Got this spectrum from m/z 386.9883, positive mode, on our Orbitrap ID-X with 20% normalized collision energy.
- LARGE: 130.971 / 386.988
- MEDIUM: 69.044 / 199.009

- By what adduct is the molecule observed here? [M+H]+
- Based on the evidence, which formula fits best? C16H13Cl3N2OS
- For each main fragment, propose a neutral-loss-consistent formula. 130.971 C5H4ClS+; 69.044 C3H5N2+
- In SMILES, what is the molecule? Clc1ccc(C(Cn2ccnc2)OCc2ccsc2Cl)c(Cl)c1
- Which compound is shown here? Tioconazole
